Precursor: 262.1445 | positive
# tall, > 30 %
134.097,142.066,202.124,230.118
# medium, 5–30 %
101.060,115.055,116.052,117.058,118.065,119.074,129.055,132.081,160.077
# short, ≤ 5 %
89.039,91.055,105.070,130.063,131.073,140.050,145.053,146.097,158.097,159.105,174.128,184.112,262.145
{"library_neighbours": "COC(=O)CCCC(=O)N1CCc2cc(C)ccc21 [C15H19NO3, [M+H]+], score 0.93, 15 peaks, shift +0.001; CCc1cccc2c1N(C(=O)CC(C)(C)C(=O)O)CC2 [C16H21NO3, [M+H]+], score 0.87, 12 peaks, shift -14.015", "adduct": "[M+H]+", "formula": "C15H19NO3", "fragments": "230.118 C14H16NO2+, 202.124 C13H16NO+, 160.077 C10H10NO+, 142.066 C10H8N+, 134.097 C9H12N+", "smiles": "COC(=O)CCCC(=O)N1CCc2c(C)cccc21", "name": "methyl 5-(4-methyl-2,3-dihydro-1H-indol-1-yl)-5-oxopentanoate", "instrument": "Bruker timsTOF Pro 2", "collision_energy": "stepped 20/40/60 eV", "ccs": "158.9"}
